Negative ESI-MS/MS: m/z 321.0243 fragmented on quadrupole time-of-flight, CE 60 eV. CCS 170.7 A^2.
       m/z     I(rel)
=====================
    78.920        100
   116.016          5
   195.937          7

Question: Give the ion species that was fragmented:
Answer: [M-H]-
Question: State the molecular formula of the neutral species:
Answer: C14H15BrN2O2
Question: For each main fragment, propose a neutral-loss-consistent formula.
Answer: 78.920 Br-
Question: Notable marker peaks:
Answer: 78.920 = bromide
Question: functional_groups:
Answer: amide, benzene ring, aryl bromide
Question: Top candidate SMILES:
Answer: CC(C(=O)NCc1nc2cc(Br)ccc2o1)C1CC1
